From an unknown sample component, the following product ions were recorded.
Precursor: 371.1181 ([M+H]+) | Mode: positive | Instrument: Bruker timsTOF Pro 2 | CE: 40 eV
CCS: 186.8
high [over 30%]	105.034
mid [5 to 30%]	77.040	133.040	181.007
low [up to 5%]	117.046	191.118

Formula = C18H18N4O3S
Smiles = C1CN(S(=O)(=O)c2c[nH]c3ncccc23)CCN1C(=O)c1ccccc1
